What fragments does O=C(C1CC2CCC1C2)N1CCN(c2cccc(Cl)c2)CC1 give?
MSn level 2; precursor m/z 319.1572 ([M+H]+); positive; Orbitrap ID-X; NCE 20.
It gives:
intense [above 30% of base peak]: 95.0854 [C7H11+] 123.0803 [C8H11O+] 197.0840 [C10H14ClN2+] 319.1574 [C18H24ClN2O+]
faint [below 5%]: 195.0684 [C10H12ClN2+]
